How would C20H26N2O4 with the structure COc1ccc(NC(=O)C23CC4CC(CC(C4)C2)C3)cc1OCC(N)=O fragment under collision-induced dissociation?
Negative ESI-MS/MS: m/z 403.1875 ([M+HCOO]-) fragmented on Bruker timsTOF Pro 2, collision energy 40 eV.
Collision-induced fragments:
peak_list <- data.frame(mass = c(164.035, 207.041, 284.129, 299.152, 299.174, 300.161, 342.158, 343.166, 357.183),
  rel = c(3, 15, 100, 4, 4, 18, 65, 3, 63),
  label = c("C8H6NO3-", "C9H7N2O4-", "C17H18NO3-", NA, "C18H23N2O2-", "C18H22NO3-", "C19H22N2O4-", "C19H23N2O4-", "C20H25N2O4-"))
CCS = 198.6
